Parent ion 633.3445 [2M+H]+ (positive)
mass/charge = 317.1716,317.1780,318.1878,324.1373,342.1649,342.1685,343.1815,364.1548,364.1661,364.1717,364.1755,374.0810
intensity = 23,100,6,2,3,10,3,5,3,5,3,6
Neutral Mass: 316.1699
Formula: C17H21FN4O
Instrument: Bruker timsTOF Pro 2
Collision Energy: 20 eV
